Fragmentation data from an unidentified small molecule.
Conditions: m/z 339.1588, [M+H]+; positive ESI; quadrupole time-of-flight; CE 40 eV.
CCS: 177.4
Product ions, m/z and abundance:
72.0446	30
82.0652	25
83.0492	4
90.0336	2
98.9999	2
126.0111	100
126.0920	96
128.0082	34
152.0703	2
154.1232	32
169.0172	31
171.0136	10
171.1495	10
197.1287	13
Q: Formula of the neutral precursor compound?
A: C16H23ClN4O2
Q: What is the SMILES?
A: CN(C)C(=O)CC1CCN(C(=O)NCc2ccc(Cl)cn2)CC1
